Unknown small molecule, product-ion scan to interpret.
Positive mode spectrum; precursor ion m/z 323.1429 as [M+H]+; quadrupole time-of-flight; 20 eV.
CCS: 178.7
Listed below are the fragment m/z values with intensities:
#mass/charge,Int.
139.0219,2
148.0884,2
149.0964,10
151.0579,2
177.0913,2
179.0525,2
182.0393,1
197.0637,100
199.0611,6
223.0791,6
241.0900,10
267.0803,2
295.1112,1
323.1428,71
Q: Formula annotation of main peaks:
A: 241.0900 C12H17O3S+; 223.0791 C12H15O2S+; 197.0637 C10H13O2S+; 149.0964 C10H13O+
Q: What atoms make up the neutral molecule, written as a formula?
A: C16H22N2O3S
Q: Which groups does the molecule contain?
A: benzene ring, imidazole
Q: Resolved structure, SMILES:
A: CCOc1ccc(S(=O)(=O)n2cnc(C)c2)cc1C(C)(C)C
